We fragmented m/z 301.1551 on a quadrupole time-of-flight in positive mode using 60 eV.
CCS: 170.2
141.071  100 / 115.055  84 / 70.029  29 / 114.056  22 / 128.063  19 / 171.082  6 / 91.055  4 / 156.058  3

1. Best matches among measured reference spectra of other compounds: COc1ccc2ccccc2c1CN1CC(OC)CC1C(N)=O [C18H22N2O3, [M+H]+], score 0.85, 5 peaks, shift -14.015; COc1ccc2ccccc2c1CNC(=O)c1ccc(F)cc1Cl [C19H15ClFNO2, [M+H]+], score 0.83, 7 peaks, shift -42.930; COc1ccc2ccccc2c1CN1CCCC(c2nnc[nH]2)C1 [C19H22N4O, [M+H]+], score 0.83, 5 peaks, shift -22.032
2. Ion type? [M+H]+
3. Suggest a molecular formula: C17H20N2O3
4. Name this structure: N-[(2-methoxynaphthalen-1-yl)methyl]morpholine-4-carboxamide
5. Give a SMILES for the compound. COc1ccc2ccccc2c1CNC(=O)N1CCOCC1
